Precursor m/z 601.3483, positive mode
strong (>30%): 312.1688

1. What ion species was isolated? [2M+Na]+
2. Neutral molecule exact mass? 289.1790
3. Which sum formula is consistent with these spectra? C16H23N3O2
4. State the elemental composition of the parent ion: C32H46N6NaO4+
5. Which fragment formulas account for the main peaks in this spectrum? 312.1688 C16H23N3NaO2+
6. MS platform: Bruker timsTOF Pro 2
7. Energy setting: stepped 20/40/60 eV
8. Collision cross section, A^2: 243.7
